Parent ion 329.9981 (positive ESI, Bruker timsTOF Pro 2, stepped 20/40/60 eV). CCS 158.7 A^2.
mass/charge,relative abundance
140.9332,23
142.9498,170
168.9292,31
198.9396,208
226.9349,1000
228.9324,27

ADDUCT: [M+H]+
FORMULA: C12H12BrNO5
SMILES: CN(CCC(=O)O)C(=O)c1cc2c(cc1Br)OCO2
